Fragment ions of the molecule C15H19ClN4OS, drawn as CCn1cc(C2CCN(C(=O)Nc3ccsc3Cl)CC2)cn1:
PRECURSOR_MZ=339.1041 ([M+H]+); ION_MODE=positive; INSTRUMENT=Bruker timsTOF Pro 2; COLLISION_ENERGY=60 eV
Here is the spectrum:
mass         Height
80.0504      127
81.0457      546
84.0820      66
93.0455      124
93.0578      90
94.0651      87
95.0611      63
107.0609     151
108.0815     126
109.0767     1000
119.0606     72
121.0765     186
123.0924     64
133.0766     77
135.0923     214
147.0926     67
